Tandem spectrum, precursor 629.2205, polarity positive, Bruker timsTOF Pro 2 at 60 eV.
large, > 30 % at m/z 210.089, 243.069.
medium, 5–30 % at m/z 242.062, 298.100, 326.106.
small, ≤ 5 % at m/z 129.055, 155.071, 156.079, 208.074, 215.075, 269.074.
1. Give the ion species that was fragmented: [2M+Na]+
2. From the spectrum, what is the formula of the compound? C14H17N5OS
3. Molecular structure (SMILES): Cc1ccc(N2CCCC(Sc3nnnn3C)C2=O)cc1
